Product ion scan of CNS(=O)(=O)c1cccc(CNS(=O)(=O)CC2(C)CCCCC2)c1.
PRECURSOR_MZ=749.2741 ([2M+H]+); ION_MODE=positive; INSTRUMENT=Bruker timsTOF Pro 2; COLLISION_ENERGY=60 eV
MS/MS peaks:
(69.071, 24)
(91.055, 8)
(109.102, 24)
(111.117, 54)
(152.017, 9)
(155.016, 11)
(184.043, 98)
(201.070, 3)
(215.979, 36)
(247.021, 100)
(375.141, 19)
CCS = 256.3
